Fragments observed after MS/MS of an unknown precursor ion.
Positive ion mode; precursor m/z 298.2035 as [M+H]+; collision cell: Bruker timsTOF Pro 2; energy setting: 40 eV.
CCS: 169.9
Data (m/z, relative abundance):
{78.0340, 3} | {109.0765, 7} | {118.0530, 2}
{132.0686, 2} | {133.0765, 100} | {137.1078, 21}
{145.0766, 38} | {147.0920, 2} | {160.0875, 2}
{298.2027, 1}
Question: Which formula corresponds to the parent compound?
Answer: C17H23N5
Question: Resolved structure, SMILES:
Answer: CCn1nc(C)c(CNCc2c(C)nc3ccccn23)c1C
